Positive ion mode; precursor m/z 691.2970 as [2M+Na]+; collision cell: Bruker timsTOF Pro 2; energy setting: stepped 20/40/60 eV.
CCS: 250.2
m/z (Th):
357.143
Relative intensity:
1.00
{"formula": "C18H18N6O", "precursor_ion": "C36H36N12NaO2+"}
